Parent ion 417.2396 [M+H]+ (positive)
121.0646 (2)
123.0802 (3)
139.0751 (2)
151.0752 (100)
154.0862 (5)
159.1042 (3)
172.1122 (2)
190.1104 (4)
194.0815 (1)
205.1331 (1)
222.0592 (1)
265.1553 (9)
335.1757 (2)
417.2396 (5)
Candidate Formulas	C17H38Cl2N4O3 (+0.5 ppm), C23H32N2O5 (+2.9 ppm), C15H37ClN6O3S (-3.2 ppm); 46 CHNOPSFCl formulas within 5 ppm
Formula	C23H32N2O5
Fragments	265.1553 C14H21N2O3+; 154.0862 C8H12NO2+; 151.0752 C9H11O2+
Groups	alcohol, methoxy, tertiary amine, aniline nitrogen, benzene ring, piperazine
Smiles	COc1ccc(OC)c(COCC(O)CN2CCN(c3ccccc3OC)CC2)c1
Instrument	Orbitrap ID-X
Collision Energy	30% (normalized)
